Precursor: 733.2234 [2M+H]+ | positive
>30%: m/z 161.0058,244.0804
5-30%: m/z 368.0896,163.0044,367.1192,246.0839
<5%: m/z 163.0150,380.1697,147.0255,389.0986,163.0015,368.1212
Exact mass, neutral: 366.1072
Formula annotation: C17H22N2O3S2
Double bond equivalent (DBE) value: 8
Which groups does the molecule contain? amide; sulfonamide; benzene ring; piperidine; thiophene
Best-matching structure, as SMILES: CCN(C1CCN(C(=O)c2cc3ccccc3s2)CC1)S(C)(=O)=O
Instrument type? Bruker timsTOF Pro 2
CE: 60 eV
Collision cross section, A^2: 258.1
